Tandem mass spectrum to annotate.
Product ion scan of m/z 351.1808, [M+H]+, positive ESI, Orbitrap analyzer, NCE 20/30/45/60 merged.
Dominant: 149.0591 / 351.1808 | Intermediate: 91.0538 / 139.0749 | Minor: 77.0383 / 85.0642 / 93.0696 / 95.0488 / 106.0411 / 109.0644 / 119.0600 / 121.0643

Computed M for [M+H]+: 351.1808 - 1.0073 = 350.1735
Formula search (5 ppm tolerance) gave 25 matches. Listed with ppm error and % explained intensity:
C10H20F2N10O2 -1.0 ppm, 100%
C19H26O6 +1.7 ppm, 98%
C20H22N4O2 -2.1 ppm, 100%
C11H24FN8O2P -2.5 ppm, 100%
C13H27N4O5P +4.6 ppm, 98%
Candidate C20H22N4O2 preferred (-2.1 ppm, RDBE 12); candidates such as C10H20F2N10O2 achieve the same coverage only with more heteroatom kinds.
Key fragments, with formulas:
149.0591 C9H9O2+, loss of C11H14N4
109.0644 C7H9O+, loss of C13H14N4O
91.0538 C7H7+, loss of C13H16N4O2
Each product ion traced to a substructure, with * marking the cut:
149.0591 *C(=O)c1ccc(C)c(OC)c1
91.0538 *c1ccc(C)c(*)c1
These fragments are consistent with 1-(3-METHOXY-4-METHYLBENZOYL)-3-{3-METHYL-3H-IMIDAZO[4,5-B]PYRIDIN-2-YL}PYRROLIDINE, C20H22N4O2 (O=C(c1ccc(C)c(OC)c1)N1CCC(c2nc3cccnc3n2C)C1).
